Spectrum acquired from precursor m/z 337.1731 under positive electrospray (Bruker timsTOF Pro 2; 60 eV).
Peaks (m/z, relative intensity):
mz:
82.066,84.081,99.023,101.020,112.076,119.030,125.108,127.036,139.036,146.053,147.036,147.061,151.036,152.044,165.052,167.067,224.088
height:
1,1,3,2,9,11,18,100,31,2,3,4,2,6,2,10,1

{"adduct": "[M+H]+", "neutral_mass": "336.1649", "precursor_ion": "C18H23F2N2O2+", "fragments": "167.067 C10H9F2+; 152.044 C9H6F2+; 147.061 C10H8F+; 139.036 C8H5F2+; 127.036 C7H5F2+; 125.108 C7H13N2+; 112.076 C6H10NO+", "formula": "C18H22F2N2O2", "rdbe": "8", "groups": "amide; lactam; benzene ring; aryl fluoride", "smiles": "CN(CCN1CCCC1=O)C(=O)C1(c2ccc(F)cc2F)CCC1"}
